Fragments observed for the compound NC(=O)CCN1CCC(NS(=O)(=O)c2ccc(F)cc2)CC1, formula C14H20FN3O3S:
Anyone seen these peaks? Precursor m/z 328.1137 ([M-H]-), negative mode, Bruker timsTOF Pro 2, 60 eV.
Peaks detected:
95.0303 100 <C6H4F->, 174.0034 77 <C6H5FNO2S->, 158.9930 68 <C6H4FO2S->, 110.0413 46, 63.9625 20 <O2S->, 136.0567 17, 111.0253 12, 200.0191 9 <C8H7FNO2S->
